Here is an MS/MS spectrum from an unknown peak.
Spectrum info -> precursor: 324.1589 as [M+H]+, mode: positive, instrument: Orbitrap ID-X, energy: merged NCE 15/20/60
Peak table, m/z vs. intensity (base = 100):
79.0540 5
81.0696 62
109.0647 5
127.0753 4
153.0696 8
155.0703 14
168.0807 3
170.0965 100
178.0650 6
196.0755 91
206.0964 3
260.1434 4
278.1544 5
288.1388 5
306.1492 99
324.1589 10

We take [M+H]+, so the intact neutral weighs 324.1589 - 1.0073 = 323.1516 Da.
The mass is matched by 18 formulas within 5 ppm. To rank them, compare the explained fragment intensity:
C11H23FN5O3P -2.0 ppm, 100%
C20H21NO3 -1.6 ppm, 99%
C10H19F2N7O3 -0.4 ppm, 98%
C13H21N7OS -3.7 ppm, 68%
C12H23ClFN5O2 -2.5 ppm, 65%
Result: C20H21NO3 (-1.6 ppm, RDBE 11). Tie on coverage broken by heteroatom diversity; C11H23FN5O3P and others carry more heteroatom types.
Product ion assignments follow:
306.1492 C20H20NO2+, loss of water (H2O)
288.1388 C20H18NO+, loss of two waters (H4O2)
196.0755 C13H10NO+, loss of C7H12O2
178.0650 C13H8N+, loss of C7H14O3
170.0965 C12H12N+, loss of C8H10O3
155.0703 C8H11O3+, loss of C12H11N
153.0696 C12H9+, loss of C8H13NO3
81.0696 C6H9+, loss of C14H13NO3
79.0540 C6H7+, loss of C14H15NO3
Verdict: O=C(O)C1CCCCC1C(=O)Nc1ccccc1-c1ccccc1 (formula C20H21NO3).
